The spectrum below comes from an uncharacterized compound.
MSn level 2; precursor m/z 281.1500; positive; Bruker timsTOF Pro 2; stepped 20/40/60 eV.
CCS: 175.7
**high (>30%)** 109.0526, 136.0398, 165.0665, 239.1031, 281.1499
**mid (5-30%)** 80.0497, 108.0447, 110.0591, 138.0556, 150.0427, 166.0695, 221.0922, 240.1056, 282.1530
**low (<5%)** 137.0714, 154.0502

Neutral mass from [M+H]+: 281.1500 - 1.0073 = 280.1427 Da.
10 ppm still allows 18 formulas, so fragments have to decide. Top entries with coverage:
C14H26ClFS -0.2 ppm, 21%
C14H20N2O4 +1.5 ppm, 88%
C12H22F2N2OS +2.3 ppm, 37%
C9H21ClN6O2 +4.5 ppm, 23%
C8H21N6O3P +5.2 ppm, 42%
Taking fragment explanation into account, C14H20N2O4 ranks highest (+1.5 ppm; RDBE 6).
The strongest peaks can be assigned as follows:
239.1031 C11H15N2O4+, loss of propene (C3H6)
165.0665 C8H9N2O2+, loss of C6H12O2
150.0427 C7H6N2O2+, loss of C7H15O2
138.0556 C7H8NO2+, loss of C7H13NO2
136.0398 C7H6NO2+, loss of C7H15NO2
109.0526 C6H7NO+, loss of C8H14NO3
108.0447 C6H6NO+, loss of C8H15NO3
Rough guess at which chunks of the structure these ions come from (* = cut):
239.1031 *OC(=O)C(C)CNC(=O)c1ccc(=O)n(C)c1
165.0665 *CNC(=O)c1ccc(=O)n(C)c1
150.0427 *NC(=O)c1ccc(=O)n(C)c1
138.0556 *C(=O)c1ccc(=O)n(C)c1
The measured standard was propan-2-yl 2-methyl-3-[(1-methyl-6-oxo-1,6-dihydropyridin-3-yl)formamido]propanoate (C14H20N2O4), SMILES N(CC(C)C(=O)OC(C)C)C(=O)c1ccc(=O)n(C)c1.
